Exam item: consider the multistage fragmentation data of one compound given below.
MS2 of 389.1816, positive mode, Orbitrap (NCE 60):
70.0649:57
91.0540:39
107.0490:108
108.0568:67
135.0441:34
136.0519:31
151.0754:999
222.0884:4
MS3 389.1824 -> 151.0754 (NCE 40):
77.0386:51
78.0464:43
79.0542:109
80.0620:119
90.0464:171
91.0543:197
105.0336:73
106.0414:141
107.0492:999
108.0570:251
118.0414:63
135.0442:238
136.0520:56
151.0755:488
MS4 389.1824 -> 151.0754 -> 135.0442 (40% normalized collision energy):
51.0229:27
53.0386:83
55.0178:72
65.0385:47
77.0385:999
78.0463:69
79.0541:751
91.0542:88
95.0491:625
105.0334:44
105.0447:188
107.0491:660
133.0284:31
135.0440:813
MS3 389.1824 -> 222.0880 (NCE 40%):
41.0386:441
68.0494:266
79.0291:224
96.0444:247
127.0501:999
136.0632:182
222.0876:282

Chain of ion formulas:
C19H25N4O5+ -(C10H14N4O3)-> C9H11O2+ -(CH4)-> C8H7O2+
C19H25N4O5+ -(C9H13NO2)-> C10H12N3O3+
1. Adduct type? [M+H]+
2. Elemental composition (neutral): C19H24N4O5
3. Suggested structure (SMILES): COc1ccc(CNC(=O)N2CCC(Oc3nccnc3OC)C2)cc1OC
